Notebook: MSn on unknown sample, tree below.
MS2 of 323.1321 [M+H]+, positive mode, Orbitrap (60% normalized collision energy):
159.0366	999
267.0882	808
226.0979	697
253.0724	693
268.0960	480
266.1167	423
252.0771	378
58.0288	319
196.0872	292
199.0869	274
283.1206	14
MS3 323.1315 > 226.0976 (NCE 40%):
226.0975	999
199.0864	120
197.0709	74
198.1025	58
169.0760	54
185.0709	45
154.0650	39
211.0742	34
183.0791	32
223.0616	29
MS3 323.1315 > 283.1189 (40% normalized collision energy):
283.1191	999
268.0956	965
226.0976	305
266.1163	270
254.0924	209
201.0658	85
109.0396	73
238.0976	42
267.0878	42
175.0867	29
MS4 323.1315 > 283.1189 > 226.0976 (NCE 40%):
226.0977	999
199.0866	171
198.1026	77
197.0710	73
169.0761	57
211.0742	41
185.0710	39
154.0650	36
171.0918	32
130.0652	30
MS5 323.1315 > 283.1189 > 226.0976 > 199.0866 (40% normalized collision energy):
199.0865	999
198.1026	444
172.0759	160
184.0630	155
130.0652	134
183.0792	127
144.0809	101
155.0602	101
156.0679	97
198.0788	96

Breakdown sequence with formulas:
C15H17F2N4O2+ -(C2H5F2NO)-> C13H12N3O+
C15H17F2N4O2+ -(F2H2)-> C15H15N4O2+ -(C2H3NO)-> C13H12N3O+ -(CHN)-> C12H11N2O+
formula	C15H16F2N4O2
smiles	CNC(=O)c1ccc(C)c(NC(=O)c2cn(C)nc2C(F)F)c1
name	3-(difluoromethyl)-1-methyl-N-[2-methyl-5-(methylcarbamoyl)phenyl]-1H-pyrazole-4-carboxamide
